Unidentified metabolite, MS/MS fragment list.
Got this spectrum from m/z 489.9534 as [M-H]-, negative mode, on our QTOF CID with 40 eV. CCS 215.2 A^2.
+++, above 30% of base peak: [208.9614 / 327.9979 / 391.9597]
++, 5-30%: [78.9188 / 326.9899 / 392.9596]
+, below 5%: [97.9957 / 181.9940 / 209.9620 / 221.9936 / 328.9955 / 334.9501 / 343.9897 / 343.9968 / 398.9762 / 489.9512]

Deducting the [M-H]- adduct from the precursor gives 489.9534 + 1.0073 = 490.9607 Da.
The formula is C19H14BrN3O4S2 (-0.5 ppm, RDBE 14).
Top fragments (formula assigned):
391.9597 C16H11BrNO4S-, loss of C3H2N2S
327.9979 C16H11BrNO2-, loss of C3H2N2O2S2
208.9614 C9H6BrO-, loss of C10H7N3O3S2
78.9188 Br-, loss of C19H13N3O4S2; bromide
Here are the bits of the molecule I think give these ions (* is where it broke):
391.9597 *S(=O)(=O)c1ccc(NC(=O)c2oc3ccc(Br)cc3c2C)cc1
327.9979 *c1ccc(NC(=O)c2oc3ccc(Br)cc3c2C)cc1
208.9614 *c1oc2ccc(Br)cc2c1C
The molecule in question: 5-bromo-3-methyl-N-{4-[(1,3-thiazol-2-yl)sulfamoyl]phenyl}-1-benzofuran-2-carboxamide (C19H14BrN3O4S2), SMILES Cc1c(C(=O)Nc2ccc(S(=O)(=O)Nc3nccs3)cc2)oc2ccc(Br)cc12.
